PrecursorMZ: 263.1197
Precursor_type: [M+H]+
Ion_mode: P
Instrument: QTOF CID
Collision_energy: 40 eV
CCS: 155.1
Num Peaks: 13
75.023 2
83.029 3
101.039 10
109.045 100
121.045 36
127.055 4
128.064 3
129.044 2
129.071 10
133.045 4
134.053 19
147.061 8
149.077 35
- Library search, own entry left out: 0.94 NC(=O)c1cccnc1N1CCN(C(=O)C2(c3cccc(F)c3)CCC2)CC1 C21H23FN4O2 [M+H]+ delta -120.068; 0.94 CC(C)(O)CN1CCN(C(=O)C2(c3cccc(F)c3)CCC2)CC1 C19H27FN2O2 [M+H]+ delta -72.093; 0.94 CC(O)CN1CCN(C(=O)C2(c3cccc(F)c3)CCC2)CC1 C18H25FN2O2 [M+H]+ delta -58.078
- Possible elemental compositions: C6H17ClF2N6O (+1.5 ppm), C11H16F2N2O3 (-1.8 ppm), C14H15FN2O2 (+2.5 ppm), C9H16ClFN6 (+5.8 ppm), C7H12F2N8O (+8.4 ppm); 17 CHNOPSFCl formulas within 10 ppm
- What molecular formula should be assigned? C14H15FN2O2
- Key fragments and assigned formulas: 149.077 C10H10F+, 134.053 C9H7F+, 121.045 C8H6F+, 109.045 C7H6F+, 101.039 C8H5+
- Which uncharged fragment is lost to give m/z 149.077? C4H6N2O2
- SMILES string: COCc1noc(C2(c3cccc(F)c3)CCC2)n1
